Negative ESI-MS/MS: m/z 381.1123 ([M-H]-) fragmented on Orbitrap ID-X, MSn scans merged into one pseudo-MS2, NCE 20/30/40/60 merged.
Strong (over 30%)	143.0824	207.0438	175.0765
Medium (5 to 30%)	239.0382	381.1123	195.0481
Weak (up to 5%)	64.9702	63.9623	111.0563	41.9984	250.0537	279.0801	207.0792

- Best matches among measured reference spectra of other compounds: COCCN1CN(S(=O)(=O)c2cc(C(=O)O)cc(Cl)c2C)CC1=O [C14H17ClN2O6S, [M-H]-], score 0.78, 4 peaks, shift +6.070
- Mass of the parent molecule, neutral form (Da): 382.1199
- MolecularFormula: C17H22N2O6S
- What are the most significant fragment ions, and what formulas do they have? 239.0382 C11H11O4S-; 207.0438 C6H11N2O4S-; 195.0481 C10H11O2S-; 175.0765 C11H11O2-; 143.0824 C6H11N2O2-; 64.9702 HO2S-
- Unsaturation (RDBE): 8
- Compound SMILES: COCCN1CN(S(=O)(=O)c2cc(C(=O)O)cc3c2CCCC3)CC1=O
